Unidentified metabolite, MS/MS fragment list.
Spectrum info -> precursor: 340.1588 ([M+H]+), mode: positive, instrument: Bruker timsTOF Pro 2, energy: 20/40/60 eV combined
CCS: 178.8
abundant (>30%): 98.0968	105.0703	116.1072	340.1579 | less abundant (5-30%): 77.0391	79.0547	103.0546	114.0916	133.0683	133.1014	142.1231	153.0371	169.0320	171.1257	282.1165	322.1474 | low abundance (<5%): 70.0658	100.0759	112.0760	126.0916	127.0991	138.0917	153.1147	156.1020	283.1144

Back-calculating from [M+H]+, 340.1588 - 1.0073 yields a neutral mass of 339.1515 Da.
For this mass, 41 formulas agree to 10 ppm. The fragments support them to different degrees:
C15H19F2N5O2 +2.5 ppm, 91%
C17H25NO4S +3.2 ppm, 98%
C11H26N5O3PS +6.3 ppm, 95%
C12H23F2N5O2S -7.5 ppm, 89%
C10H22FN7O3S +7.8 ppm, 92%
Scoring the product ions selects C17H25NO4S (mass error +3.2 ppm, RDBE 6).
Which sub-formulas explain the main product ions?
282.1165 C14H20NO3S+, loss of C3H6O
171.1257 C9H17NO2+, loss of C8H9O2S
169.0320 C8H9O2S+, loss of C9H17NO2
153.0371 C8H9OS+, loss of C9H17NO3
116.1072 C6H14NO+, loss of C11H12O3S
105.0703 C8H9+, loss of C9H17NO4S
98.0968 C6H12N+, loss of C11H14O4S
79.0547 C6H7+, loss of C11H19NO4S
77.0391 C6H5+, loss of C11H21NO4S; phenyl
Portions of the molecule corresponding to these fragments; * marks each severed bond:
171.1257 *C(C)C(=O)N1CC(C)OC(C)C1
169.0320 *S(=O)(=O)c1ccc(C)c(C)c1
116.1072 *N1CC(C)OC(C)C1
105.0703 *c1ccc(C)c(C)c1
Verdict: C(=O)(C(C)S(=O)(=O)c1ccc(C)c(C)c1)N1CC(C)OC(C)C1 (formula C17H25NO4S).
